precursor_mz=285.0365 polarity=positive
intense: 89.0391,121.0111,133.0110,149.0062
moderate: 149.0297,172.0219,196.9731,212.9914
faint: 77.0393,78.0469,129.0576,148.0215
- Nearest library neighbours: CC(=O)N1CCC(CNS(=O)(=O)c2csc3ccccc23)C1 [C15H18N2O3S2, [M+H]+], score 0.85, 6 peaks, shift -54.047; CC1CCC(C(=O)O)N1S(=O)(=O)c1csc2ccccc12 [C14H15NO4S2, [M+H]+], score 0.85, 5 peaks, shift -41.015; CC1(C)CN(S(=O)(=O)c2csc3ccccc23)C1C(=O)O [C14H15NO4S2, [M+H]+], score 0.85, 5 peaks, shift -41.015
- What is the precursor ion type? [M+H]+
- Which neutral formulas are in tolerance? C11H12N2O3S2 (+1.0 ppm), C8H11ClF2N4OS (-6.3 ppm), C14H6ClFN4 (+9.6 ppm); 57 CHNOPSFCl formulas within 10 ppm
- Formula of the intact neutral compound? C11H12N2O3S2
- Which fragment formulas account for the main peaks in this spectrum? 172.0219 C10H6NS+, 78.0469 C6H6+, 77.0393 C6H5+
- What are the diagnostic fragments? 77.0393 = phenyl
- Unsaturation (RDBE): 7
- Deduced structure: COCc1nc(-c2ccc(S(N)(=O)=O)cc2)cs1
- Instrument: Bruker timsTOF Pro 2
- Energy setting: 60 eV
- Collision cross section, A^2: 167.2
